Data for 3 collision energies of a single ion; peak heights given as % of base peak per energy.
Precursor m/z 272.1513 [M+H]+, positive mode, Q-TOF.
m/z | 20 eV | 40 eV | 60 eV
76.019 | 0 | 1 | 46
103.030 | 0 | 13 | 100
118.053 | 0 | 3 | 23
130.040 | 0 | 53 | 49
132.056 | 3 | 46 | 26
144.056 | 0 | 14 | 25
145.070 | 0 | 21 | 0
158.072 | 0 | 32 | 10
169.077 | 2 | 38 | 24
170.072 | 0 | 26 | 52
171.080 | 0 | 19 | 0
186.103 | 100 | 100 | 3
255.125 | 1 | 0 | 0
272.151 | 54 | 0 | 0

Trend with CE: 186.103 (C11H12N3+) dominant early, 103.030 (C6H3N2+) dominant late.
Propose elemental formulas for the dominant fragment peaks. 186.103 C11H12N3+; 170.072 C10H8N3+; 169.077 C11H9N2+; 158.072 C9H8N3+; 144.056 C8H6N3+; 132.056 C7H6N3+; 130.040 C7H4N3+; 118.053 C7H6N2+. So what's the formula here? C14H17N5O. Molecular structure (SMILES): N#Cc1ccncc1N1CCCC(N2CCNC2=O)C1.
